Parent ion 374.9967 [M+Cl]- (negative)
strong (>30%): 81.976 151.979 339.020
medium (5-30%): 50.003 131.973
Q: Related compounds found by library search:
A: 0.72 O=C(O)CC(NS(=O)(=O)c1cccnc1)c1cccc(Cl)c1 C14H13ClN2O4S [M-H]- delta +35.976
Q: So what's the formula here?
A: C10H11F3N4O2S2
Q: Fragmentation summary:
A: 339.020 C10H10F3N4O2S2-; 151.979 C4HF3NS-; 131.973 C4F2NS-; 81.976 C3NS-
Q: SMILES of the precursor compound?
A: Cc1cnn(C)c1S(=O)(=O)NCc1nc(C(F)(F)F)cs1
Q: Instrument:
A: Orbitrap ID-X
Q: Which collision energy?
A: NCE 15/20/60 merged
